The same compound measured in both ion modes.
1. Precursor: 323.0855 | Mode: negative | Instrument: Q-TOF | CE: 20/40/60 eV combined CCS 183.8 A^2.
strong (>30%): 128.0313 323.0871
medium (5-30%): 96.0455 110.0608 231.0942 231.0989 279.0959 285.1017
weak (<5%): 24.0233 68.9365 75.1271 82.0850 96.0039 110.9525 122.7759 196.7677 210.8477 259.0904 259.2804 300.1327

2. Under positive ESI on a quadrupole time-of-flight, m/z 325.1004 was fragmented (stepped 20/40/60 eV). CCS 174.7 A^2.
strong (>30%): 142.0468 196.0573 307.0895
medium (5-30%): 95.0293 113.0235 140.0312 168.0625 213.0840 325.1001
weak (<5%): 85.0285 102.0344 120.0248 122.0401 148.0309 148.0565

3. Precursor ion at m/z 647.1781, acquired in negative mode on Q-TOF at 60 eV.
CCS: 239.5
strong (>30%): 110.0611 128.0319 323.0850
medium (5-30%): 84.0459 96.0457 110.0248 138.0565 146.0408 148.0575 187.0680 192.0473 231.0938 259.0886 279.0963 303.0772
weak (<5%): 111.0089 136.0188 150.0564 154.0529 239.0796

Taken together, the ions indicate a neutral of 324.0928 from 323.0855 as [M-H]-, 324.0931 from 325.1004 as [M+H]+, 324.0927 from 647.1781 as [2M-H]-.
{"formula": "C15H14F2N2O4", "fragments": "from the [M-H]- precursor, 279.0959 C14H13F2N2O2-, 231.0942 C13H12FN2O-, 128.0313 C6H4F2N-, 110.0608 C6H8NO-, 96.0455 C5H6NO-", "smiles": "O=C(O)C1CC1C(=O)NC1CCN(c2c(F)cccc2F)C1=O"}
